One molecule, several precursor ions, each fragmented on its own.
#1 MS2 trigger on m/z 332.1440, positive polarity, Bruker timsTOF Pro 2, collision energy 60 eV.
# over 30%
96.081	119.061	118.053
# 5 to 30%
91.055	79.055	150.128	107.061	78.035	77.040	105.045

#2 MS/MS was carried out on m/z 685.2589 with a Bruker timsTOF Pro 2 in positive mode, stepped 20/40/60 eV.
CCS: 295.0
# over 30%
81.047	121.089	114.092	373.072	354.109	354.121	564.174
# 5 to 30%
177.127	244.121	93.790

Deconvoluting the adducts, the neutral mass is 331.1367 from 332.1440 as [M+H]+, 331.1348 from 685.2589 as [2M+Na]+.
Proposed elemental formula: C17H21N3O2S. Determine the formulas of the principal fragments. from the [M+H]+ precursor, 119.061 C7H7N2+, 118.053 C7H6N2+, 96.081 C6H10N+, 91.055 C7H7+, 79.055 C6H7+. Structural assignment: Cc1ncc(S(=O)(=O)N2CCCC3(CC=CCC3)C2)cc1C#N.
